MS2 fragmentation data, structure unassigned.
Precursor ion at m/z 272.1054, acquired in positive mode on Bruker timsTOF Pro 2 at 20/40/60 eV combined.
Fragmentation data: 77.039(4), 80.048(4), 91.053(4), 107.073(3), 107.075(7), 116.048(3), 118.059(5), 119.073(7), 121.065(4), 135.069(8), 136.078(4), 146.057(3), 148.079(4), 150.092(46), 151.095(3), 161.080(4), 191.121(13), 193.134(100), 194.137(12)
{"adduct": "[M+H]+", "formula": "C11H17N3O3S", "name": "4-(3-methoxyphenyl)piperazine-1-sulfonamide", "smiles": "COc1cccc(N2CCN(S(N)(=O)=O)CC2)c1"}
